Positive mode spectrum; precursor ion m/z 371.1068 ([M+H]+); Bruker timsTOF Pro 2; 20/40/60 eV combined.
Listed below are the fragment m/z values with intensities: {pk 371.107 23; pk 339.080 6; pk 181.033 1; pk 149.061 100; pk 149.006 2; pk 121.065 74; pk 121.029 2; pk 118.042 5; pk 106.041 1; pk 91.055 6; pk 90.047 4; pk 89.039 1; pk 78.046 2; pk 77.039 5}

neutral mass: 370.0987
precursor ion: C19H19N2O4S+
fragments: 149.061 C9H9O2+; 121.065 C8H9O+; 91.055 C7H7+
diagnostic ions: 91.055 = benzyl/tropylium, 77.039 = phenyl
formula: C19H18N2O4S
rdbe: 12
groups: ester, methoxy, thioether, benzene ring
smiles: CCOc1ccccc1-c1nnc(SCc2ccc(C(=O)OC)cc2)o1
